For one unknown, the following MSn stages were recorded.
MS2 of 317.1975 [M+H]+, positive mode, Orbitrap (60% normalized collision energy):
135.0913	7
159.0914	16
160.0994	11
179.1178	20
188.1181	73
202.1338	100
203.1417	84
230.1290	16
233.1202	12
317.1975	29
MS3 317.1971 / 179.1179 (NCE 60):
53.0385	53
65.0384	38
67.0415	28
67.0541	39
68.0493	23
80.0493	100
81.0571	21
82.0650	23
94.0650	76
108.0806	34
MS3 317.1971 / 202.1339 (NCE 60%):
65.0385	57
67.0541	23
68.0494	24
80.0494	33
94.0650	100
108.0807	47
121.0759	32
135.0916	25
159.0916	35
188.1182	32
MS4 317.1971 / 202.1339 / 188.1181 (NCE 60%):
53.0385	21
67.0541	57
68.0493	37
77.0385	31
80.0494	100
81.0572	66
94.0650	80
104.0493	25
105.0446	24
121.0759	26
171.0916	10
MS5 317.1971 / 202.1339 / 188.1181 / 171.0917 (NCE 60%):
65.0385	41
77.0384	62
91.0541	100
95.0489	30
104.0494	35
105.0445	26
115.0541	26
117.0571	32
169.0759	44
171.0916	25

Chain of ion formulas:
C17H25N4O2+, minus C5H9NO2 gives C12H16N3+, minus CH2 gives C11H14N3+, minus H3N gives C11H11N2+
From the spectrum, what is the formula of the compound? C17H24N4O2
Q: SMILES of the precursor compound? c1(C2CC2)nc2c(c(N(C)CC(=O)N3CCOCC3)n1)CCC2
